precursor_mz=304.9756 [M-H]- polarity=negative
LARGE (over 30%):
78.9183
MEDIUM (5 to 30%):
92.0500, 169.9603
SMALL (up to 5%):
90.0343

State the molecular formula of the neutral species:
C13H11BrN2S
Write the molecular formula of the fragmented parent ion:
C13H10BrN2S-
Which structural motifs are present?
aniline nitrogen, benzene ring, aryl bromide
Predicted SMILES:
S=C(Nc1ccccc1)Nc1ccccc1Br
Instrument:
Orbitrap ID-X
Which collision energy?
NCE 60
